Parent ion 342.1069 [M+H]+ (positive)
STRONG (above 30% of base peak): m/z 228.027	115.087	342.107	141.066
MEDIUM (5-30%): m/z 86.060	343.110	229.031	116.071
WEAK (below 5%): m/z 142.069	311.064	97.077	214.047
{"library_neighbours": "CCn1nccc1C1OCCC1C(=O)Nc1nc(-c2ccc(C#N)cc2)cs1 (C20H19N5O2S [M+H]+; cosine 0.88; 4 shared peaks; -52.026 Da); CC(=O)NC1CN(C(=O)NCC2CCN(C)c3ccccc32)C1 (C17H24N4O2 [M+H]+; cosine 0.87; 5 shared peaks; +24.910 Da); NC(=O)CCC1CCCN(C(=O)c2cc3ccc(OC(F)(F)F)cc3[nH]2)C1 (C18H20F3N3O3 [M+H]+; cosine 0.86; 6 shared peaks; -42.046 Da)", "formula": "C15H14F3N3O3", "smiles": "CNC(=O)C1CN(C(=O)c2cc3ccc(OC(F)(F)F)cc3[nH]2)C1", "instrument": "Bruker timsTOF Pro 2", "collision_energy": "20 eV", "ccs": "178.1"}
